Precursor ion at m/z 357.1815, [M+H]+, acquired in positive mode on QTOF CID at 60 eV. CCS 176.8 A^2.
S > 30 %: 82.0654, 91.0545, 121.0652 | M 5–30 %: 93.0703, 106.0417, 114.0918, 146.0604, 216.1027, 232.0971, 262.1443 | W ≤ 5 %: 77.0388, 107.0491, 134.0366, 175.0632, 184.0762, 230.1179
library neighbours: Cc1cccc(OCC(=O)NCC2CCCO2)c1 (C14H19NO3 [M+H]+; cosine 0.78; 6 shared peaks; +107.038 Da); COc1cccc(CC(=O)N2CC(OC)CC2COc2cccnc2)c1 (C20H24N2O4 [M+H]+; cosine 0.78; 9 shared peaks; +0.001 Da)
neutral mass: 356.1736
candidate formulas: C15H27F3N2O2S (-0.9 ppm), C20H24N2O4 (+1.7 ppm), C18H29O5P (-2.9 ppm), C18H21FN6O (-5.2 ppm), C20H25ClN4 (-7.2 ppm); 61 CHNOPSFCl formulas within 10 ppm
formula: C20H24N2O4
smiles: COc1ccccc1CC(=O)N1CC(OC)CC1COc1cccnc1
